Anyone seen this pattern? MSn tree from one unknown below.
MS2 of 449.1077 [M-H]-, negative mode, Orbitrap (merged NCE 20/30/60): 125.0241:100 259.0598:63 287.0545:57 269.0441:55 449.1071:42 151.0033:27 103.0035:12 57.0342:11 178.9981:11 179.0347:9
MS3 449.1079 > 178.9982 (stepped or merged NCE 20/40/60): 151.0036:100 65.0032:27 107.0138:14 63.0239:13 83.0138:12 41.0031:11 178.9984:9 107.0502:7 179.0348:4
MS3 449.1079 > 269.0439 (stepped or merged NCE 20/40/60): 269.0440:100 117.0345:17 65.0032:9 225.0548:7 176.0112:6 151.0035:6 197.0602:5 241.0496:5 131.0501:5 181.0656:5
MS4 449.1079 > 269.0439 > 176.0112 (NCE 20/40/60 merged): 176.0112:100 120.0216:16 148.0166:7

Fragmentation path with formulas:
C21H21O11- -(C13H18O6)-> C8H3O5-
C21H21O11- -(C6H12O6)-> C15H9O5- -(C6H5O)-> C9H4O4-
FORMULA	C21H22O11
CLASS	Flavonoid glycosides
NAME	Hovetrichoside C
SMILES	O=C1c2c(OC3OC(CO)C(O)C(O)C3O)cc(O)cc2OC1(O)Cc1ccc(O)cc1
